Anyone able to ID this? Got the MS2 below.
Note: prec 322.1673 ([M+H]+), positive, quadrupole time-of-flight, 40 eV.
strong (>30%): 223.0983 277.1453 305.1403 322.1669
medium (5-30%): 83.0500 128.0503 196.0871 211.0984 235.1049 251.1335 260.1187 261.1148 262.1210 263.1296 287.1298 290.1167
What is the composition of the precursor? C18H20N5O+. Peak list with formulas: 305.1403 C18H17N4O+, 277.1453 C17H17N4+, 223.0983 C13H11N4+. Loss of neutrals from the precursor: H3N (ammonia) to 305.1403; CH3NO (formamide (or NH3 + CO)) to 277.1453. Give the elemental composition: C18H19N5O. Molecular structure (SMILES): CC1CN(c2cc(-c3ccccc3)nc3ccnn23)CC1C(N)=O. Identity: (3S,4S)-4-methyl-1-{5-phenylpyrazolo[1,5-a]pyrimidin-7-yl}pyrrolidine-3-carboxamide.
